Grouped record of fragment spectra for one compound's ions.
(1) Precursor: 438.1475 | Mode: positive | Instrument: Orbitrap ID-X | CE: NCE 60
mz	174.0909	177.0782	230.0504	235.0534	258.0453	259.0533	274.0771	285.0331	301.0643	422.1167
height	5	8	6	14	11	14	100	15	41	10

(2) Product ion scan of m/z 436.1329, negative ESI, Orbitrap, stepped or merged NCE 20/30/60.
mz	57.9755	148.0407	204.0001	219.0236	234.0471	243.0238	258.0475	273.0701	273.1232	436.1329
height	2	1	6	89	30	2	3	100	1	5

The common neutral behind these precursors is 437.1402 from 438.1475 as [M+H]+, 437.1402 from 436.1329 as [M-H]-.
Q: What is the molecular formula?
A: C23H23N3O4S
Q: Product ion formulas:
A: from the [M+H]+ precursor, 301.0643 C15H13N2O3S+, 285.0331 C14H9N2O3S+, 274.0771 C14H14N2O2S+, 259.0533 C13H11N2O2S+, 258.0453 C13H10N2O2S+
Q: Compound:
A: 2-[6-(3,4-DIMETHOXYPHENYL)IMIDAZO[2,1-B][1,3]THIAZOL-3-YL]-N-(2-ETHOXYPHENYL)ACETAMIDE
Q: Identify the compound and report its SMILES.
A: c1(OCC)ccccc1NC(=O)Cc1csc2nc(-c3ccc(OC)c(OC)c3)cn12
